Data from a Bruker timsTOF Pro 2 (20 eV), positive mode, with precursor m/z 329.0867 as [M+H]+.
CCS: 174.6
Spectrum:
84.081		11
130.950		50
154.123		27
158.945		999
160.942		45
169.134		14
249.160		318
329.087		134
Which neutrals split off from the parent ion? BrH (hydrogen bromide) to 249.160
Molecular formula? C14H21BrN2O2
Does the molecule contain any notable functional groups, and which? amide, tertiary amine, piperidine, furan, aryl bromide
Identify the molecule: N-{1-[(5-bromofuran-2-yl)methyl]piperidin-3-yl}-2-methylpropanamide
Structure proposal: CC(C)C(=O)NC1CCCN(Cc2ccc(Br)o2)C1
